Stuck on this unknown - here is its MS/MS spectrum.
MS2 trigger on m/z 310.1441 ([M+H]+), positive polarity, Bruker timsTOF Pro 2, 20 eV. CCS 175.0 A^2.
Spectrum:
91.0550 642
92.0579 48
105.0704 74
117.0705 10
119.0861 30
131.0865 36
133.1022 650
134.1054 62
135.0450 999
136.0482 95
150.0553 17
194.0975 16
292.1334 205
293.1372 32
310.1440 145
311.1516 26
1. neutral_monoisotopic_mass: 309.1365
2. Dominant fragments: 135.0450 C8H7O2+; 133.1022 C10H13+; 91.0550 C7H7+
3. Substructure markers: 91.0550 = benzyl/tropylium
4. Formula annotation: C19H19NO3
5. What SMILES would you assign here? O=C(CC1(c2ccccc2)CC1)NCc1cccc(C(=O)O)c1
